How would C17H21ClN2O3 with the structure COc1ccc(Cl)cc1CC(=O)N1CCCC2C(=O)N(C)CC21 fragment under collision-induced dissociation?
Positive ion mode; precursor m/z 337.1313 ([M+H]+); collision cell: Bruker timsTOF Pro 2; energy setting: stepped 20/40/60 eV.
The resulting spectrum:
89.0391/8
125.0157/55
126.0919/6
127.0314/6
138.0917/7
155.0262/56
155.1184/100
337.1323/38
